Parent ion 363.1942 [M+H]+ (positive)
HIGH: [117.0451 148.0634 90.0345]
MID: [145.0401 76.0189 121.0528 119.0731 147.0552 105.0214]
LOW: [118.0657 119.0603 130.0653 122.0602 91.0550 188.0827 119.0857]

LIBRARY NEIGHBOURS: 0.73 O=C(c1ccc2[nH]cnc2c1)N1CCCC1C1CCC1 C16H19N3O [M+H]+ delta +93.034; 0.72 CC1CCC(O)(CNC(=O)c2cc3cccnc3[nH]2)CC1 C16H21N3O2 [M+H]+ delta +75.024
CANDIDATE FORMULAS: C22H28F2S (-2.9 ppm), C20H22N6O (+3.9 ppm), C18H28F2O5 (-9.8 ppm); 56 CHNOPSFCl formulas within 10 ppm
FORMULA: C20H22N6O
FRAGMENTS: 145.0401 C8H5N2O+; 119.0731 C8H9N+; 117.0451 C7H5N2+; 90.0345 C6H4N+; 76.0189 C5H2N+
GROUPS: amide, secondary amine, benzene ring, pyridine, piperazine
SMILES: CCc1ccc(C2CNCCN2C(=O)c2cncc(-n3ccnn3)c2)cc1
INSTRUMENT: Bruker timsTOF Pro 2
COLLISION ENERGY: 60 eV
CCS: 199.7
